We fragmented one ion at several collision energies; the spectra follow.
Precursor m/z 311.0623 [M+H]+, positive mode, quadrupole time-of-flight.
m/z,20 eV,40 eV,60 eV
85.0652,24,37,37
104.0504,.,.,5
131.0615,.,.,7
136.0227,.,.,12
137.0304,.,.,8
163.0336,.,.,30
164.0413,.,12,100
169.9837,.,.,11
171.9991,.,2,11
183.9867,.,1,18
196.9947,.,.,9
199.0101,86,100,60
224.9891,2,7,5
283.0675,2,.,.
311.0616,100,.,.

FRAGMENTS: 199.0101 C8H8ClN2S+; 183.9867 C10H2NOS+; 169.9837 C7H5ClNS+; 85.0652 C5H9O+
FORMULA: C14H15ClN2O2S
SMILES: C1COC(C(=O)Nc2nc3c(C)ccc(Cl)c3s2)C1C
NAME: rac-(2R,3S)-N-(7-chloro-4-methyl-1,3-benzothiazol-2-yl)-3-methyloxolane-2-carboxamide
